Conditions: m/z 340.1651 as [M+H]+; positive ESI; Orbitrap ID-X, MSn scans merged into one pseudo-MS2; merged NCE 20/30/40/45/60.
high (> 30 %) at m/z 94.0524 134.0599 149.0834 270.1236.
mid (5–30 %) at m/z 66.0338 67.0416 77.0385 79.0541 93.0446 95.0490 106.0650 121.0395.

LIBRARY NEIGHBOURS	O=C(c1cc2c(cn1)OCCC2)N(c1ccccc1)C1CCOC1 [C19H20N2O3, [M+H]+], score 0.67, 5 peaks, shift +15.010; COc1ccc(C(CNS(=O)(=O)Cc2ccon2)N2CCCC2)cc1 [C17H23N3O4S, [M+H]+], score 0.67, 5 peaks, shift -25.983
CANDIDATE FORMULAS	C7H21F4N9S (+0.4 ppm), C15H25F3NO2P (+1.0 ppm), C19H21N3O3 (-1.4 ppm), C12H27ClN5O2P (-3.7 ppm), C19H24ClF2N (+3.8 ppm); 23 CHNOPSFCl formulas within 5 ppm
FORMULA	C19H21N3O3
PRECURSOR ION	C19H22N3O3+
DIAGNOSTIC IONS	77.0385 = phenyl
GROUPS	amide, methoxy, benzene ring, pyridine
SMILES	COc1ccc2c(c1)CCN2C(=O)c1ccnc(NC(=O)C(C)C)c1
